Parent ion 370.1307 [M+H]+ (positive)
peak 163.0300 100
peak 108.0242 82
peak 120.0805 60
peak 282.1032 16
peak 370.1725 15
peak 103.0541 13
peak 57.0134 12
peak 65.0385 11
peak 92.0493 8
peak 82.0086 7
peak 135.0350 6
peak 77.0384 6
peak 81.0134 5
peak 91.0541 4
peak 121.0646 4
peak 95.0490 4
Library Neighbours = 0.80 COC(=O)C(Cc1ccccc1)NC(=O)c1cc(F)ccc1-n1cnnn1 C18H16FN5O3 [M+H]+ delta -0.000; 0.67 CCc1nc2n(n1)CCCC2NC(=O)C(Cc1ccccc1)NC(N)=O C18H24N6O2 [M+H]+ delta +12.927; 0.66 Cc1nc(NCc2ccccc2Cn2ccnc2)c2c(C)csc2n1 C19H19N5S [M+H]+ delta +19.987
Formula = C18H16FN5O3
Diagnostic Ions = 120.0805 = phenylalanine immonium; 91.0541 = benzyl/tropylium; 77.0384 = phenyl
Groups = ester; amide; methoxy; benzene ring; aryl fluoride
Smiles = c1c(F)ccc(C(=O)NC(Cc2ccccc2)C(=O)OC)c1-n1cnnn1
Instrument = Orbitrap ID-X, MSn scans merged into one pseudo-MS2
Collision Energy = merged NCE 20/30/40/60
